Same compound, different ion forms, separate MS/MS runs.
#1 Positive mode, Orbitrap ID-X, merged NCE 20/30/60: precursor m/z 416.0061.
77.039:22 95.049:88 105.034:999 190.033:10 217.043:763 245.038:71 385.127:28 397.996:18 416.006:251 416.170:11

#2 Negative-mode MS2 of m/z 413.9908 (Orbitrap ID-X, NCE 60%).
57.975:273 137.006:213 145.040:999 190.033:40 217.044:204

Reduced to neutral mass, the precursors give 414.9988 from 416.0061 as [M+H]+, 414.9981 from 413.9908 as [M-H]-.
What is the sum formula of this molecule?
C18H14BrN3O2S
Assign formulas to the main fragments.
from the [M-H]- precursor, 217.044 C11H9N2OS-
Molecular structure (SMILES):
O=C(Cc1csc(NC(=O)c2ccccc2)n1)Nc1cccc(Br)c1
